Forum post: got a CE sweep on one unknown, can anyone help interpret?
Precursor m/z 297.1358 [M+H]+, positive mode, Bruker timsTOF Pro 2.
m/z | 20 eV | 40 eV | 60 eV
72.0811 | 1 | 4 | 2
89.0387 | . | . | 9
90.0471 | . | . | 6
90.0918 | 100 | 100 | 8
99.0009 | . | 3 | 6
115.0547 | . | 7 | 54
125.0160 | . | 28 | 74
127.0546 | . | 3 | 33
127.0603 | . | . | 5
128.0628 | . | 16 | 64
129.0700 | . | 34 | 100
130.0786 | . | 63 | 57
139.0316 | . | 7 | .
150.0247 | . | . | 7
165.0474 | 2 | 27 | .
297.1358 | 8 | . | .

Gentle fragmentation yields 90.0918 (C4H12NO+) as the main ion, while stronger fragmentation makes 129.0700 (C10H9+) the main ion.
{"formula": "C15H21ClN2O2", "smiles": "c1cc(C2CC(NC(=O)NC(CC)CO)C2)ccc1Cl"}
